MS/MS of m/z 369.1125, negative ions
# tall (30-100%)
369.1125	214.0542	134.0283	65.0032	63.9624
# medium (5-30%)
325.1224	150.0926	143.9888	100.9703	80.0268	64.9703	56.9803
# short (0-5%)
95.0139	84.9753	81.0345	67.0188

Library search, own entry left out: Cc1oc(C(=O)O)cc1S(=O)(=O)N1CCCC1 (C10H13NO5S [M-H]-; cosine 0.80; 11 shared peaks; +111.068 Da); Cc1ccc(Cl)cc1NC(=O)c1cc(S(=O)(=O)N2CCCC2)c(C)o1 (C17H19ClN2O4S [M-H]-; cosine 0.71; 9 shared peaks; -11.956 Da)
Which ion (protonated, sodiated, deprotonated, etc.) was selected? [M-H]-
Based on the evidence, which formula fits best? C16H22N2O6S
Parent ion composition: C16H21N2O6S-
Write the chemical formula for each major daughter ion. 214.0542 C9H12NO3S-; 134.0283 C4H8NO2S-; 65.0032 C4HO-; 64.9703 HO2S-; 63.9624 O2S-
Which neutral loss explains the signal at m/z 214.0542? C7H9NO3
Connectivity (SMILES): Cc1oc(C(=O)N2CCCC(C(=O)O)C2)cc1S(=O)(=O)N1CCCC1
MS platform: Orbitrap ID-X, MSn scans merged into one pseudo-MS2
Which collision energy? merged NCE 20/30/40/60
